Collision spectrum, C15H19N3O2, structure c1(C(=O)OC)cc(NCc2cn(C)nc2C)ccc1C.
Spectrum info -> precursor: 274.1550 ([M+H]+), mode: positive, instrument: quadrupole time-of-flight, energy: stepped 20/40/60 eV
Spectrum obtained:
68.050 9
82.065 7
97.077 9 C5H9N2+
109.077 100 C6H9N2+
178.087 14 C10H12NO2+
214.134 6 C13H16N3+
242.129 69 C14H16N3O+
274.155 7 C15H20N3O2+
CCS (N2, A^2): 164.3
